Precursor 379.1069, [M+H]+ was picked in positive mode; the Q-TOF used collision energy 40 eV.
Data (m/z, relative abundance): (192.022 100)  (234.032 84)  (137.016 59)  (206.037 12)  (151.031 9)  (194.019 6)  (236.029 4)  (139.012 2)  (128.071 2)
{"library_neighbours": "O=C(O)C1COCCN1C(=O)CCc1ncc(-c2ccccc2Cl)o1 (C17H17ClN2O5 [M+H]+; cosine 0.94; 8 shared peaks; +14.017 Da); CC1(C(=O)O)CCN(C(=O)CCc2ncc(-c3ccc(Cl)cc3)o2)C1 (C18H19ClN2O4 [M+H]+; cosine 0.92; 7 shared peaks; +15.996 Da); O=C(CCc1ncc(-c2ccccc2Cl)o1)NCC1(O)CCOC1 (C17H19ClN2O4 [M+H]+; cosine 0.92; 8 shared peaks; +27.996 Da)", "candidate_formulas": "C15H26Cl2F2O2S (-0.6 ppm), C17H19FN4OS2 (+3.2 ppm), C18H19ClN2O5 (+3.6 ppm); 153 CHNOPSFCl formulas within 10 ppm", "formula": "C18H19ClN2O5", "groups": "carboxylic acid, amide, benzene ring, morpholine, aryl chloride", "smiles": "O=C(O)CC1CN(C(=O)CCc2ncc(-c3ccccc3Cl)o2)CCO1"}
